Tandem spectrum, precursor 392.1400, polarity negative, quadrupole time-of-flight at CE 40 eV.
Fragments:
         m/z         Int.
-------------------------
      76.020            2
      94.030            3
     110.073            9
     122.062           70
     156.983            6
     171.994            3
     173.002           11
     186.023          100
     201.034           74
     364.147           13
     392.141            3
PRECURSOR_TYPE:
[M-H]-
Neutral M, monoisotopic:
393.1471
Elemental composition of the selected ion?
C17H22N5O4S-
What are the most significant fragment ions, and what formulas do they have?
364.147 C16H22N5O3S-, 201.034 C7H9N2O3S-, 186.023 C7H8NO3S-, 173.002 C5H5N2O3S-, 122.062 C7H8NO-, 110.073 C5H8N3-
m/z 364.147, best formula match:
C16H22N5O3S-
Determine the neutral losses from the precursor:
CO (carbon monoxide) to 364.147
Suggest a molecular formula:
C17H23N5O4S
DBE:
9
What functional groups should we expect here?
lactam; sulfonamide; pyridine; pyrazole
Structure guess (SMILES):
CCOc1ccc(S(=O)(=O)NC2CCCN(c3cc(C)nn3C)C2=O)cn1
